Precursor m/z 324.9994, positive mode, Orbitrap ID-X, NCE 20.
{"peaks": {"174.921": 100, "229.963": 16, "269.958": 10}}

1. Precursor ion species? [M+H]+
2. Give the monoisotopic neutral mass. 323.9932
3. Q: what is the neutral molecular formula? C13H13BrN2OS
4. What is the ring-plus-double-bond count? 8
5. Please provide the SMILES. Brc1ccc(CN2CC(Oc3ccncc3)C2)s1
